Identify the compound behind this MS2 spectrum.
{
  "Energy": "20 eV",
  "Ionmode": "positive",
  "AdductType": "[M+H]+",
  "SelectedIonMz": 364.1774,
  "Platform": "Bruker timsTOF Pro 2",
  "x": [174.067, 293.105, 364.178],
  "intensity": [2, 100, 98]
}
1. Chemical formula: C20H21N5O2
2. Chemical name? 1,3-dimethyl-N-[3-(pyrrolidine-1-carbonyl)phenyl]-1H-pyrazolo[3,4-b]pyridine-5-carboxamide
3. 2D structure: c1(C(=O)N2CCCC2)cccc(NC(=O)c2cnc3c(c2)c(C)nn3C)c1
